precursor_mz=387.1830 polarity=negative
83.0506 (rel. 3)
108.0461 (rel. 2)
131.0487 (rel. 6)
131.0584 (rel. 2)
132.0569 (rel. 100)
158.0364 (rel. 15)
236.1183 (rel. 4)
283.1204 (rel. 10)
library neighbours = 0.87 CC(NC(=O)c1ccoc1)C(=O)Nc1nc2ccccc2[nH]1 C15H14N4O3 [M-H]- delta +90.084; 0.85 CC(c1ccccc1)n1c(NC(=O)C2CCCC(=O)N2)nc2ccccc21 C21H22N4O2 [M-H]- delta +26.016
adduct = [M-H]-
neutral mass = 388.1899
formula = C23H24N4O2
fragments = 283.1204 C15H15N4O2-, 158.0364 C8H4N3O-, 132.0569 C7H6N3-
smiles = Cc1ccccc1Cn1c(NC(=O)CCc2c(C)noc2C)nc2ccccc21
name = 3-(3,5-dimethyl-1,2-oxazol-4-yl)-N-{1-[(2-methylphenyl)methyl]-1H-1,3-benzodiazol-2-yl}propanamide
instrument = Bruker timsTOF Pro 2
collision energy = 40 eV
ccs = 197.9
